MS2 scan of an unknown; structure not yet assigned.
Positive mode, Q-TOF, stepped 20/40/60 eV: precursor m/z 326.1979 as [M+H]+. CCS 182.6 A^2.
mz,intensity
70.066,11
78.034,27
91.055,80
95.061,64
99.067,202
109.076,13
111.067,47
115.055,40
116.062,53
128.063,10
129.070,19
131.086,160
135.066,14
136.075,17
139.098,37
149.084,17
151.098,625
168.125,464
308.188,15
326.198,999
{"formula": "C18H23N5O", "smiles": "Cn1nc(C2CCCN2C(=O)Cc2cccc(C3CC3)c2)nc1N"}
